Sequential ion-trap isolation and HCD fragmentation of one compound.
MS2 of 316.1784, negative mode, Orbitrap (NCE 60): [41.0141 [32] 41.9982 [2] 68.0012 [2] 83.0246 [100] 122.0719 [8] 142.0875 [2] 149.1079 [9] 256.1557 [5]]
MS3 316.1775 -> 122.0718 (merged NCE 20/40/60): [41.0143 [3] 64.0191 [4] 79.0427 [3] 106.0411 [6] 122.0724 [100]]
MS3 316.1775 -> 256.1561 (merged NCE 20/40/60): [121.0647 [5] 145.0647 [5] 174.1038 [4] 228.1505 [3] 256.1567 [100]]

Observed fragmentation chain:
C16H22N5O2- -(C10H14N2O2)-> C6H8N3-
C16H22N5O2- -(C2H4O2)-> C14H18N5-
ADDUCT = [M-H]-
FORMULA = C16H23N5O2
SMILES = Cc1nc(C(C)(C)NC(=O)c2cc(C3CCCCC3)[nH]n2)no1
